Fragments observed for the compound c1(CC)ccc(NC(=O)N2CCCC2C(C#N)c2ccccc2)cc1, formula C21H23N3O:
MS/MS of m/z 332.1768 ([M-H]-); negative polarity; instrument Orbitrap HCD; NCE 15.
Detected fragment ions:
332.1763(7) [C21H22N3O-] | 215.1182(3) [C13H15N2O-] | 211.0870(31) [C13H11N2O-] | 185.1077(68) [C12H13N2-] | 120.0813(29) [C8H10N-] | 120.0448(3) [C7H6NO-] | 116.0500(100) [C8H6N-] | 41.9981(23) [CNO-]
